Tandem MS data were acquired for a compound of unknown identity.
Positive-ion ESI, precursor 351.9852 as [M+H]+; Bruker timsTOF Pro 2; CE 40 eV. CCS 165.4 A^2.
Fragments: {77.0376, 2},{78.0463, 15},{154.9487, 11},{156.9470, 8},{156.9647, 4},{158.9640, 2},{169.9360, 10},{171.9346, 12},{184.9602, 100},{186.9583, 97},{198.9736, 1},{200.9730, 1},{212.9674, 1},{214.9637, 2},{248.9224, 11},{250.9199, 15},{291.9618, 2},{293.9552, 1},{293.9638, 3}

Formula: C11H14BrNO5S
Name: 3-(N-methyl-3-bromo-5-methoxybenzenesulfonamido)propanoic acid
Smiles: c1c(Br)cc(S(=O)(=O)N(C)CCC(=O)O)cc1OC
